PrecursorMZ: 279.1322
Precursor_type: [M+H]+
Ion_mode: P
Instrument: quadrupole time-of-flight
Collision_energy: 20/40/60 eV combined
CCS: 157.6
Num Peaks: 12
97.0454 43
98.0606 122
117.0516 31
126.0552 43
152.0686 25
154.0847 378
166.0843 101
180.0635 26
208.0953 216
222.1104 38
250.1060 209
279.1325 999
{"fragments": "250.1060 C11H15F3NO2+; 208.0953 C9H13F3NO+; 154.0847 C6H11F3N+", "formula": "C12H17F3N2O2", "rdbe": "4", "groups": "amide, lactam, piperidine, trifluoromethyl", "smiles": "O=C1CCC(C(=O)N2CCCC(C(F)(F)F)C2)CN1"}
